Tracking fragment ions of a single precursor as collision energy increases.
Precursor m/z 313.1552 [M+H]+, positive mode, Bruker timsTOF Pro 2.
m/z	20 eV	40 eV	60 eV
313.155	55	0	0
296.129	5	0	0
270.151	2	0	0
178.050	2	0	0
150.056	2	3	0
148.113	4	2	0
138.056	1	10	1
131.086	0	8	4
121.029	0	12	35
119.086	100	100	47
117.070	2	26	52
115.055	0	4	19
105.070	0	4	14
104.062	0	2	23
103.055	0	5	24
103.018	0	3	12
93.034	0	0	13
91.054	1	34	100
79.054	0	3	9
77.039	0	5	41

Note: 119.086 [C9H11+] is the top peak at low CE, replaced by 91.054 [C7H7+] once the energy is high.
{"fragments": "138.056 C7H8NO2+; 121.029 C7H5O2+; 119.086 C9H11+; 117.070 C9H9+; 115.055 C9H7+; 105.070 C8H9+; 104.062 C8H8+; 103.055 C8H7+", "formula": "C18H20N2O3", "smiles": "c1cccc(CCNC(=O)COc2ccc(C(N)=O)cc2)c1C"}
